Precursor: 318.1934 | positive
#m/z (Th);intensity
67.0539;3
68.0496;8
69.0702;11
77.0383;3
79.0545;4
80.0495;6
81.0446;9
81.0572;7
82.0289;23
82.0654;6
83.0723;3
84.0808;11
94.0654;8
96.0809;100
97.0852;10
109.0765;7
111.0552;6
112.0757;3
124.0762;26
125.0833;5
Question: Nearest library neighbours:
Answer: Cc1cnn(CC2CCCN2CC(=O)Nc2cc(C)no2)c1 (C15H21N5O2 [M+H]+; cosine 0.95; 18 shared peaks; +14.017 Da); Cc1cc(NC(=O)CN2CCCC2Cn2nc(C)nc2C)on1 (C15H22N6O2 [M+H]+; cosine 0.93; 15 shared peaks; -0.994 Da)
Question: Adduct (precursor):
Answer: [M+H]+
Question: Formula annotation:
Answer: C16H23N5O2
Question: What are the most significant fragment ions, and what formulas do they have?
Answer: 124.0762 C7H10NO+, 96.0809 C6H10N+, 94.0654 C6H8N+, 84.0808 C5H10N+, 82.0289 C4H4NO+, 81.0446 C4H5N2+, 69.0702 C5H9+, 68.0496 C4H6N+
Question: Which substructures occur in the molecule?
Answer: amide, tertiary amine, pyrrolidine, pyrazole
Question: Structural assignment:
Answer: Cc1cc(NC(=O)CN2CCCC2Cn2nc(C)cc2C)on1
Question: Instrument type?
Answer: Bruker timsTOF Pro 2
Question: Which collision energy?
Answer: 60 eV
Question: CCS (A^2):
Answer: 176.7
